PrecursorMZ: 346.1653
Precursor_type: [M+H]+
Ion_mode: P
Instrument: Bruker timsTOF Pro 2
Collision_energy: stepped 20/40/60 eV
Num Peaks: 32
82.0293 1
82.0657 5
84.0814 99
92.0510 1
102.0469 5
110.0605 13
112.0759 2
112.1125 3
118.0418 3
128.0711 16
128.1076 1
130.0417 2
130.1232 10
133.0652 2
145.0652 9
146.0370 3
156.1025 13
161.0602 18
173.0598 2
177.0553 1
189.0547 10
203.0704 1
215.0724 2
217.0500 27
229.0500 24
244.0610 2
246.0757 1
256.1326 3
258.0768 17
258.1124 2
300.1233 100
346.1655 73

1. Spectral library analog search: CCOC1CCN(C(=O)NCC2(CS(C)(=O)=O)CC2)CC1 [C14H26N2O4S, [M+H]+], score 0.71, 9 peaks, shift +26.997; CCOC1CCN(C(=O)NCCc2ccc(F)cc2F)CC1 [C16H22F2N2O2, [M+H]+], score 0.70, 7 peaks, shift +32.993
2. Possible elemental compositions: C10H25FN5O5P (+0.8 ppm), C19H23NO5 (+1.2 ppm), C14H29F2NO2S2 (-8.0 ppm), C16H27NO5S (-8.6 ppm); 50 CHNOPSFCl formulas within 10 ppm
3. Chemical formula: C19H23NO5
4. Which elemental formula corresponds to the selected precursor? C19H24NO5+
5. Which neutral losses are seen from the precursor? C2H6O (ethanol) to 300.1233
6. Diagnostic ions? 84.0814 = tetrahydropyridinium (piperidine type)
7. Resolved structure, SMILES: CCOC1CCCN(C(=O)Cc2cc(=O)oc3cc(OC)ccc23)C1
8. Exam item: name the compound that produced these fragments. 4-[2-(3-ethoxypiperidin-1-yl)-2-oxoethyl]-7-methoxy-2H-chromen-2-one
